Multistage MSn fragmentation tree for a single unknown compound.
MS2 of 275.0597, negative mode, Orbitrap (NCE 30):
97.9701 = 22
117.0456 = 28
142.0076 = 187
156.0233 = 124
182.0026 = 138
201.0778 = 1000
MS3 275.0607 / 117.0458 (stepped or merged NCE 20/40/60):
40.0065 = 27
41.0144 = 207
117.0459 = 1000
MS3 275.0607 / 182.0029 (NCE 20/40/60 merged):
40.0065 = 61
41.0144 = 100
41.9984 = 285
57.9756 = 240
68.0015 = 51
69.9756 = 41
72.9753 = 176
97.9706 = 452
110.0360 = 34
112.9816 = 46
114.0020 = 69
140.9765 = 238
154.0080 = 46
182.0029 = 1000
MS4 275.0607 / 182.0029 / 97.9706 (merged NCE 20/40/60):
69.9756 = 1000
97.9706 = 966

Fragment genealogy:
C12H11N4O2S-, minus C6H7N gives C6H4N3O2S-
1. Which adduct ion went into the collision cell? [M-H]-
2. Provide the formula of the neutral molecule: C12H12N4O2S
3. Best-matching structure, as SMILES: Cc1n[nH]c(SCC(=O)Nc2ccccc2)nc1=O
4. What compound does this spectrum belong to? 2-[(5-hydroxy-6-methyl-1,2,4-triazin-3-yl)sulfanyl]-N-phenylacetamide
